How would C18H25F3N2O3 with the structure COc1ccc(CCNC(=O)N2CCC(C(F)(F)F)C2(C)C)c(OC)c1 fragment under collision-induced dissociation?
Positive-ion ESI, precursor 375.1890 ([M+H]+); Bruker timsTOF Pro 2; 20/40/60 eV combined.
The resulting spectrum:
#m/z  Intensity  Ion
111.061  3
131.067  3  C7H9F2+
132.062  8  C6H8F2N+
152.069  100  C6H9F3N+
165.092  19
168.100  9  C7H13F3N+
194.079  12  C8H11F3NO+
375.190  24  C18H26F3N2O3+
